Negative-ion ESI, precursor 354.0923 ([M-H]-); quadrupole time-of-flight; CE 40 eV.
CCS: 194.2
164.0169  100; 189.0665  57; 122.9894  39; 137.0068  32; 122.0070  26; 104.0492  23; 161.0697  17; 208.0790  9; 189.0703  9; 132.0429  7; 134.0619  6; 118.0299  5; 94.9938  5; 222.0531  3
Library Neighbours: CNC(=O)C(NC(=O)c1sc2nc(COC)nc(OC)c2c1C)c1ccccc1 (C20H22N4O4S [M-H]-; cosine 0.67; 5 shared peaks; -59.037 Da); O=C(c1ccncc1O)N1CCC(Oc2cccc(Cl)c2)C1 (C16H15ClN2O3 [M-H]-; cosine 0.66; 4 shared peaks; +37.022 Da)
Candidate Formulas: C11H17N9OS2 (-0.5 ppm), C18H17N3O3S (+1.4 ppm), C17H22ClNO3S (-3.7 ppm); 93 CHNOPSFCl formulas within 10 ppm
Formula: C18H17N3O3S
Precursor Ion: C18H16N3O3S-
Fragments: 189.0665 C10H9N2O2-, 164.0169 C8H6NOS-, 161.0697 C9H9N2O-, 122.0070 C6H4NS-, 104.0492 C7H6N-
Smiles: CNC(=O)c1cccc(CNC(=O)c2coc(-c3csc(C)n3)c2)c1
Name: 5-(2-methyl-1,3-thiazol-4-yl)-N-{[3-(methylcarbamoyl)phenyl]methyl}furan-3-carboxamide
